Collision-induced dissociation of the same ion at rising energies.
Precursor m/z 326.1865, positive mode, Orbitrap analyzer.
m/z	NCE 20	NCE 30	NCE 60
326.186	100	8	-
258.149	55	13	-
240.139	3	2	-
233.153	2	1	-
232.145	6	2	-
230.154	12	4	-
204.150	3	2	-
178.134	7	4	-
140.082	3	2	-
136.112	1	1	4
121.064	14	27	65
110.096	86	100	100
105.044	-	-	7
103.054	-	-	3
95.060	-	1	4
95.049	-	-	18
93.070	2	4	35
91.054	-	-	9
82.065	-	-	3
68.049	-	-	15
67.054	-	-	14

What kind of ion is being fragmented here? [M+H]+. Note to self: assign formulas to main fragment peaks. 258.149 C16H20NO2+; 230.154 C15H20NO+; 121.064 C8H9O+; 95.049 C6H7O+; 93.070 C7H9+; 68.049 C4H6N+; 67.054 C5H7+. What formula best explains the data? C19H23N3O2. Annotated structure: CC(Oc1ccccc1)C(=O)N1C2CCC1CC(n1cccn1)C2.
